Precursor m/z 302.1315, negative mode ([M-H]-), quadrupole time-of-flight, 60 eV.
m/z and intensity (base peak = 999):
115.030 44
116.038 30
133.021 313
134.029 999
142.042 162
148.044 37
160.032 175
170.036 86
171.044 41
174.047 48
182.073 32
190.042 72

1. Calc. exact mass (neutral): 303.1383
2. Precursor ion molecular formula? C16H17FN3O2-
3. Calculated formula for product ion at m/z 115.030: C7H3N2-
4. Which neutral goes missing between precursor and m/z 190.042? C7H12O
5. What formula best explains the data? C16H18FN3O2
6. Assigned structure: C1CC1C1(C)COCCN1C(=O)c1ccc2[nH]cnc2c1F
